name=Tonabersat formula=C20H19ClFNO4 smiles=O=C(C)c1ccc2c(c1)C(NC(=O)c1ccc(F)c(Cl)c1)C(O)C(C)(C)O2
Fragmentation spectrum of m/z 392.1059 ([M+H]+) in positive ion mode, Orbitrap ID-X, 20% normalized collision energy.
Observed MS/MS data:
43.0179	3
59.0491	7
161.0597	27
177.0910	100
201.0913	2
219.1017	22
